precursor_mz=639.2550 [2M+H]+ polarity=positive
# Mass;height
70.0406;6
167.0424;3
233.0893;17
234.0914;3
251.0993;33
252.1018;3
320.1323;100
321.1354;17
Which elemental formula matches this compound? C15H15F2N5O
Proposed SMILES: c1c(C#N)cc(F)c(N2CCCC(O)(Cn3ccnn3)C2)c1F
Instrument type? Bruker timsTOF Pro 2
Collision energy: stepped 20/40/60 eV
Collision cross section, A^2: 224.9
